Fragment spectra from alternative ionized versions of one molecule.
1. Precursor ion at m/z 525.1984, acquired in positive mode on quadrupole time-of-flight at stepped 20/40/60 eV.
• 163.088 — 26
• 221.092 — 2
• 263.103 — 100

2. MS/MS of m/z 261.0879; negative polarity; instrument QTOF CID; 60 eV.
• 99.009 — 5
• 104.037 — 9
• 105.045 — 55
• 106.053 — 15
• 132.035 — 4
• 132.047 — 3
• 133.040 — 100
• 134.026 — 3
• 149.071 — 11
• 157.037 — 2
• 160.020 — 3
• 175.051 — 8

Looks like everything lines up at 262.0956 from 525.1984 as [2M+H]+; 262.0952 from 261.0879 as [M-H]- neutral.
Q: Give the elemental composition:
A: C13H14N2O4
Q: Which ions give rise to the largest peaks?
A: from the [2M+H]+ precursor, 263.103 C13H15N2O4+, 163.088 C9H11N2O+
Q: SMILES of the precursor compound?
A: CC(=O)Nc1ccc(N2CC(C(=O)O)CC2=O)cc1
Q: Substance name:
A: 1-(4-acetamidophenyl)-5-oxopyrrolidine-3-carboxylic acid
